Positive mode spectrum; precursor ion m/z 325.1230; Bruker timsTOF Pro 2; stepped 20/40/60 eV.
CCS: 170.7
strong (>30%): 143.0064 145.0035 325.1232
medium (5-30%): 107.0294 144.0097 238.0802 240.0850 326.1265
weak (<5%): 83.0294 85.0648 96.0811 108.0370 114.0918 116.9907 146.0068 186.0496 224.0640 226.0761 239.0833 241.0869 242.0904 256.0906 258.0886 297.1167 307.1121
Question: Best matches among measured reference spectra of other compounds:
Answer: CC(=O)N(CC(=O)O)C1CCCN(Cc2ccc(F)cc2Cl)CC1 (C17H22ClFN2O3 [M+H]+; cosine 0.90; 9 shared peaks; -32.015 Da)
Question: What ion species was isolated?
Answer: [M+H]+
Question: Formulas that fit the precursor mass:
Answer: C15H18ClFN4O (+1.3 ppm), C15H20N2O4S (+4.2 ppm), C18H16F4O (+6.2 ppm); 58 CHNOPSFCl formulas within 10 ppm
Question: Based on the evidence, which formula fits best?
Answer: C15H18ClFN4O
Question: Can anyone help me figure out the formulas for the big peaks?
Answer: 256.0906 C13H16ClFNO+; 238.0802 C13H14ClFN+; 143.0064 C7H5ClF+; 108.0370 C7H5F+; 107.0294 C7H4F+; 96.0811 C6H10N+
Question: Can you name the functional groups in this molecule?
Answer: alcohol, tertiary amine, benzene ring, piperidine, aryl fluoride, aryl chloride
Question: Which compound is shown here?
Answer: 1-[(4-chloro-3-fluorophenyl)methyl]-3-[(1H-1,2,3-triazol-1-yl)methyl]piperidin-3-ol
Question: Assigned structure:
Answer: OC1(Cn2ccnn2)CCCN(Cc2ccc(Cl)c(F)c2)C1
